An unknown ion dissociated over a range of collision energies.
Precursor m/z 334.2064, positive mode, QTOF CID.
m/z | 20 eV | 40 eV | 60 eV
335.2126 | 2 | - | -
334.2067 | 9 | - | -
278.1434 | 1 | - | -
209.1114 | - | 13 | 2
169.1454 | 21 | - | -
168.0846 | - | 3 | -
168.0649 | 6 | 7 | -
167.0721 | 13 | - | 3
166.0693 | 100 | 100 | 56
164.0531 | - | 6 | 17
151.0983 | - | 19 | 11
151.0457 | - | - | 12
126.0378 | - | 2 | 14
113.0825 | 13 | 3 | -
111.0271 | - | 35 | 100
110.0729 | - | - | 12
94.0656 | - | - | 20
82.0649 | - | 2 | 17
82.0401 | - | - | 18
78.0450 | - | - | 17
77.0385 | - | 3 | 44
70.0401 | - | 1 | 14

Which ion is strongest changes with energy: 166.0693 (C9H12NS+) at the low end, 111.0271 (C6H7S+) at the high end.
Q: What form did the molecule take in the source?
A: [M+H]+
Q: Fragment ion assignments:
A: 209.1114 C11H17N2S+, 169.1454 C8H17N4+, 166.0693 C9H12NS+, 164.0531 C9H10NS+, 151.0983 C7H11N4+, 151.0457 C8H9NS+, 126.0378 C6H8NS+, 113.0825 C4H9N4+
Q: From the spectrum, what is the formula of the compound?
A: C17H27N5S
Q: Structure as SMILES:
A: CCc1nc2c(s1)C(N(C)Cc1ncnn1C(C)(C)C)CCC2
